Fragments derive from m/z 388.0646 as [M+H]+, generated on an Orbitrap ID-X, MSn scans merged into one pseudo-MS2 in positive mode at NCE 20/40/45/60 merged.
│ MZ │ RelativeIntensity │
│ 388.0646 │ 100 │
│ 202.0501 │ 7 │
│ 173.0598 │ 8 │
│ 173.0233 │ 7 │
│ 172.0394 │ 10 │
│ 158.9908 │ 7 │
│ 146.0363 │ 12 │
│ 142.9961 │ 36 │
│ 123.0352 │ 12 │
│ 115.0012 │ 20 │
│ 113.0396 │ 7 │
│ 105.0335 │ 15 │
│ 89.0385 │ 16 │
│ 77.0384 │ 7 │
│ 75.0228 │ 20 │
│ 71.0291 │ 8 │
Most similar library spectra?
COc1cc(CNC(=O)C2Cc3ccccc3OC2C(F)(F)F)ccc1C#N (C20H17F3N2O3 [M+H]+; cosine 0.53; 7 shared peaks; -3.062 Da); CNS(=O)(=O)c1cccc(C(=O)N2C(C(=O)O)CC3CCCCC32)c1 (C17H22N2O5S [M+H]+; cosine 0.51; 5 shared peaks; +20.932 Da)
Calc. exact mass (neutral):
387.0577
Formula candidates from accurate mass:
C19H14FNO5S (-0.9 ppm), C12H20ClFN3O4PS (-3.0 ppm), C12H11F2N7O4S (+3.1 ppm), C15H7F6N5O (+4.8 ppm); 92 CHNOPSFCl formulas within 5 ppm
Empirical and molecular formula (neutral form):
C19H14FNO5S
Propose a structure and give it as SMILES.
O=C(c1cc(=O)c2ccccc2o1)N1CC(S(=O)(=O)c2ccc(F)cc2)C1
